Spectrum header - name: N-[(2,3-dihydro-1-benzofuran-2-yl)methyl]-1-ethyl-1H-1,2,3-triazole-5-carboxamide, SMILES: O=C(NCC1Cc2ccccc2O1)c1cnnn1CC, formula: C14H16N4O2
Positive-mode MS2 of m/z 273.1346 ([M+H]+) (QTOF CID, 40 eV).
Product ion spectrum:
# >30%
105.0705 [C8H9+] 107.0497 [C7H7O+] 133.0655 [C9H9O+]
# 5-30%
131.0498 [C9H7O+] 79.0554 [C6H7+] 77.0394 [C6H5+] 103.0549 [C8H7+] 91.0548 [C7H7+] 119.0500 [C8H7O+] 133.0288 174.0556 [C10H8NO2+] 70.0411 [C2H4N3+] 146.0608 [C9H8NO+] 115.0546 [C9H7+] 117.0708 [C9H9+] 82.0296 [C4H4NO+]
Collision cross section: 161.0
